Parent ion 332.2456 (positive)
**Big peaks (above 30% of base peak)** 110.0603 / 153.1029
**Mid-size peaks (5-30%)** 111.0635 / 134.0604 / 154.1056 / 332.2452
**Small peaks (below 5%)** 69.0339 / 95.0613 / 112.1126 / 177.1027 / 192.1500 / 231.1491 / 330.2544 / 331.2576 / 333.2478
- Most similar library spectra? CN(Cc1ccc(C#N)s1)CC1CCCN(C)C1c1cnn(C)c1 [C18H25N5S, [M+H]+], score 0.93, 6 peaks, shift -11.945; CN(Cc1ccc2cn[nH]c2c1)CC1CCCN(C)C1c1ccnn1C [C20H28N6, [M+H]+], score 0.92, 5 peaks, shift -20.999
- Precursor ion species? [M+H]+
- Identify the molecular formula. C18H29N5O
- What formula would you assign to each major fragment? 192.1500 C11H18N3+, 153.1029 C8H13N2O+, 134.0604 C8H8NO+, 110.0603 C6H8NO+
- Functional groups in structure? tertiary amine, piperidine, pyrazole
- Inferred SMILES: Cc1nc(CN(C)CC2CCCN(C)C2c2cnn(C)c2)oc1C
- MS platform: Bruker timsTOF Pro 2
- Collision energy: stepped 20/40/60 eV
- CCS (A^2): 179.2
